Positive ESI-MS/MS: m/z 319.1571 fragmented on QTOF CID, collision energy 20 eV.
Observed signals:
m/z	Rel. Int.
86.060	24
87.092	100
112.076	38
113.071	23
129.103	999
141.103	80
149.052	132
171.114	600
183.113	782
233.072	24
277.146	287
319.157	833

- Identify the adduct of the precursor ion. [M+H]+
- Monoisotopic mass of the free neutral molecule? 318.1492
- Precursor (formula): C16H20FN4O2+
- List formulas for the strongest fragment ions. 277.146 C14H18FN4O+; 183.113 C9H15N2O2+; 171.114 C8H15N2O2+; 149.052 C8H6FN2+; 129.103 C6H13N2O+
- The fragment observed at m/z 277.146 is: C14H18FN4O+
- NEUTRAL_LOSSES: C2H2O (ketene) to 277.146
- Formula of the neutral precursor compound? C16H19FN4O2
- how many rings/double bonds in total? 9
- What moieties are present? amide, aniline nitrogen, nitrile, benzene ring, piperazine, aryl fluoride
- Inferred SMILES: CC(=O)N1CCN(C(=O)CCNc2ccc(C#N)cc2F)CC1
